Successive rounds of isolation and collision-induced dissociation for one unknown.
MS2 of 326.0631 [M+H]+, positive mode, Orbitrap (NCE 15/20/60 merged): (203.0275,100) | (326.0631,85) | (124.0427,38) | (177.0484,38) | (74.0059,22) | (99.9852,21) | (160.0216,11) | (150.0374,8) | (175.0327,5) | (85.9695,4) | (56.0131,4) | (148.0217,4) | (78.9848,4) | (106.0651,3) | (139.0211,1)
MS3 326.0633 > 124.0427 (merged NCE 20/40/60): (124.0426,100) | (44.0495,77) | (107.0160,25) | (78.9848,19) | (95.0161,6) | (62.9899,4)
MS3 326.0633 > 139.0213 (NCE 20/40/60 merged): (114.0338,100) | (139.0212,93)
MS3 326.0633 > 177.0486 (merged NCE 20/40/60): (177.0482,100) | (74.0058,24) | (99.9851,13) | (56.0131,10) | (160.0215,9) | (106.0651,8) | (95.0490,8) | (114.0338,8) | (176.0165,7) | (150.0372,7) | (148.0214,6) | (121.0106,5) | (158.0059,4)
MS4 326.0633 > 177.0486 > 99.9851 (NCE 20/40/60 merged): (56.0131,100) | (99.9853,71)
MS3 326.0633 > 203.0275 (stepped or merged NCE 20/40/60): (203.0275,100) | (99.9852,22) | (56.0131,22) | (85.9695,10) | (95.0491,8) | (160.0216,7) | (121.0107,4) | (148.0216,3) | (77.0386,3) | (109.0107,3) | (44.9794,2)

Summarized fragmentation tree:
C13H16N3O3S2+ -(C10H6N2OS)-> C3H10NO2S+
C13H16N3O3S2+ -(C4H7NO3S)-> C9H9N2S+
C13H16N3O3S2+ -(C3H9NO2S)-> C10H7N2OS+
formula: C13H15N3O3S2
smiles: O=S(C)(=O)CCNC(=O)Nc1cc(-c2ccccc2)ns1
name: 3-(2-methanesulfonylethyl)-1-(3-phenyl-1,2-thiazol-5-yl)urea
